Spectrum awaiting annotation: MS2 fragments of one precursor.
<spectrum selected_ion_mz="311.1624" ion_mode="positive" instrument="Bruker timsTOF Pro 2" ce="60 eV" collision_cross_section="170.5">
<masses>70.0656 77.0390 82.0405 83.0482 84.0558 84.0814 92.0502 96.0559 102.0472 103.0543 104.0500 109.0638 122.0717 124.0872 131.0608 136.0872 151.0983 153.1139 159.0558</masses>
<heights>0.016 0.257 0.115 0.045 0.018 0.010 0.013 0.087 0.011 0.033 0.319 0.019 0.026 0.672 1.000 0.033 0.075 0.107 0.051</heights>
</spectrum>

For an [M+H]+ ion, the uncharged species has mass 311.1624 - 1.0073 = 310.1551 Da.
Accurate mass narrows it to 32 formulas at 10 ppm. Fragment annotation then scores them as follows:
C13H19FN6O2 -0.7 ppm, 100%
C14H23N4O2P -2.4 ppm, 100%
C16H18N6O +2.9 ppm, 100%
C13H22N6OS -7.9 ppm, 100%
Candidate C16H18N6O preferred (+2.9 ppm, RDBE 11); candidates such as C13H19FN6O2 achieve the same coverage only with more heteroatom kinds.
MS2 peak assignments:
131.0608 C8H7N2+, loss of C8H12N4O
124.0872 C6H10N3+, loss of C10H9N3O
104.0500 C7H6N+, loss of C9H13N5O
82.0405 C3H4N3+, loss of C13H15N3O
77.0390 C6H5+, loss of C10H14N6O; phenyl
Substructures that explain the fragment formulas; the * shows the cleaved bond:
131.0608 *Cc1n[nH]c2ccccc12
82.0405 *C(*)c1nnc[nH]1
We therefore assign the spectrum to O=C(Cc1n[nH]c2ccccc12)N1CCCC(c2nnc[nH]2)C1, a compound of formula C16H18N6O.
